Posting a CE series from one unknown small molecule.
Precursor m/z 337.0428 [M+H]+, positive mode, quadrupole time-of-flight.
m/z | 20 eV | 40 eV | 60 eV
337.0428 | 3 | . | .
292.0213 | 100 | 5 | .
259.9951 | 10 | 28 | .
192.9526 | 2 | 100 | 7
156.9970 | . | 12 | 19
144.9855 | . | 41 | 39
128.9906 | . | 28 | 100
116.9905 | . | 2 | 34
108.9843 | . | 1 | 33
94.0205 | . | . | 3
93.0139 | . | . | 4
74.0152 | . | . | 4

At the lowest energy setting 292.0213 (C11H12ClFNO3S+) is the base peak; at the highest, 128.9906 (C6H3ClF+) is.
Propose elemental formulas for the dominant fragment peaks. 292.0213 C11H12ClFNO3S+, 259.9951 C10H8ClFNO2S+, 192.9526 C6H3ClFO2S+, 128.9906 C6H3ClF+, 108.9843 C6H2Cl+. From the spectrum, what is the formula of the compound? C12H14ClFN2O4S. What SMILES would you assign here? COC1CC(C(N)=O)N(S(=O)(=O)c2c(F)cccc2Cl)C1.
